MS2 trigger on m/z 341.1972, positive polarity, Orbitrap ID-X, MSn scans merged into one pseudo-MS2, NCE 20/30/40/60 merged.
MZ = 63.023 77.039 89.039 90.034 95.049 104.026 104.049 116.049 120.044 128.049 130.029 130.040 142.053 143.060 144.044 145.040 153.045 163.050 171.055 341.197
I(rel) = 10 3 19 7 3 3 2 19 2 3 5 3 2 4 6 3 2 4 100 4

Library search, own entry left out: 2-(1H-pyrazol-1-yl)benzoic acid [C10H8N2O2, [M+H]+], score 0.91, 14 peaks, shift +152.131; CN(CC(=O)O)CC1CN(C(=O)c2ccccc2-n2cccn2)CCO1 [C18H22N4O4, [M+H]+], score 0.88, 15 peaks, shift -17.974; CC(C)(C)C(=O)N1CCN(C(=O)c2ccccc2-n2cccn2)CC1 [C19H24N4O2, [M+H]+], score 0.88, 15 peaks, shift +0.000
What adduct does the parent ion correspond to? [M+H]+
Monoisotopic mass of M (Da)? 340.1899
Write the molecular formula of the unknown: C19H24N4O2
Fragmentation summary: 171.055 C10H7N2O+; 144.044 C9H6NO+; 143.060 C9H7N2+; 130.029 C8H4NO+; 116.049 C8H6N+; 90.034 C6H4N+; 89.039 C7H5+; 63.023 C5H3+
Report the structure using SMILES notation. CCN1CCC2OCCN(C(=O)c3ccccc3-n3cccn3)C2C1
